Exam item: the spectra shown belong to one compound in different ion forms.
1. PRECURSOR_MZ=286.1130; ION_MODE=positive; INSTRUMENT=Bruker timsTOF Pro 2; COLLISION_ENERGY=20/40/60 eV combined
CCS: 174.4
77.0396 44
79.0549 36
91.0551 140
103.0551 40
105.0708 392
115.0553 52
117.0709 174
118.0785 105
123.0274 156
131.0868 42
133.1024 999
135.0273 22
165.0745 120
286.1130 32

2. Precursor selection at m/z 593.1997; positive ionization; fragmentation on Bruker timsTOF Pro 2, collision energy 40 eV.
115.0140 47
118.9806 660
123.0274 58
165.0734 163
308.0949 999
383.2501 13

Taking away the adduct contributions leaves 285.1057 from 286.1130 as [M+H]+; 285.1052 from 593.1997 as [2M+Na]+.
{"formula": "C14H15N5S", "fragments": "from the [2M+Na]+ precursor, 308.0949 C14H15N5NaS+; 165.0734 C10H13S+; 123.0274 C7H7S+", "smiles": "CC(C)c1ccc(CSc2ccc3nnnn3n2)cc1", "name": "6-({[4-(propan-2-yl)phenyl]methyl}sulfanyl)-[1,2,3,4]tetrazolo[1,5-b]pyridazine"}
